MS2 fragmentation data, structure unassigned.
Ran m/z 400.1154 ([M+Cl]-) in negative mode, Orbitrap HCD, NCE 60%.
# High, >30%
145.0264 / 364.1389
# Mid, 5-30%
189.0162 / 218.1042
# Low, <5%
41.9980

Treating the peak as [M+Cl]- leaves a neutral of 400.1154 - 34.9694 = 365.1460 Da.
Accurate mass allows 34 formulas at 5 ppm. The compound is C17H18F3N5O (-0.9 ppm, 10 rings plus double bonds).
Explained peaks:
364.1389 C17H17F3N5O-, loss of hydrogen chloride (ClH)
218.1042 C10H12N5O-, loss of C7H6ClF3
145.0264 C7H4F3-, loss of C10H14ClN5O
41.9980 CNO-, loss of C16H18ClF3N4; cyanate
For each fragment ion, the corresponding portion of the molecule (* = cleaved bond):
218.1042 *C(=O)Nc1cnc(N2CCN(C)CC2)nc1
145.0264 *c1ccc(C(F)(F)F)cc1
Our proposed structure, CN1CCN(c2ncc(NC(=O)c3ccc(C(F)(F)F)cc3)cn2)CC1, matches the formula C17H18F3N5O.
